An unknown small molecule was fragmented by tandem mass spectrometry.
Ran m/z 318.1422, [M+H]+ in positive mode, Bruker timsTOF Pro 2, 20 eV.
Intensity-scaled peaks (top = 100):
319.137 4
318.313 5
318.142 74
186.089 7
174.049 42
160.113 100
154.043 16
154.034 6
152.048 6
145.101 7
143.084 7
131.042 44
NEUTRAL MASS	317.1340
FORMULA	C17H17F2N3O
GROUPS	amide; benzene ring; pyrimidine
SMILES	Cc1ccc2c(c1)C(NC(=O)c1cc(C(F)F)ncn1)CCC2
NAME	6-(difluoromethyl)-N-[(1S)-7-methyl-1,2,3,4-tetrahydronaphthalen-1-yl]pyrimidine-4-carboxamide
